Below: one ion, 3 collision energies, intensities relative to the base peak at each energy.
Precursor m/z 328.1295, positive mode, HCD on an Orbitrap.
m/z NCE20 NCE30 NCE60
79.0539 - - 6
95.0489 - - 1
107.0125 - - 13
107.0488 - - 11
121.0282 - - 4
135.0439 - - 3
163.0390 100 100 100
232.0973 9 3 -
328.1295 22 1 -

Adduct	[M+H]+
Formula	C17H17N3O4
Smiles	O=C(c1cccc2c1OCCO2)N1CCC(Oc2cnccn2)C1
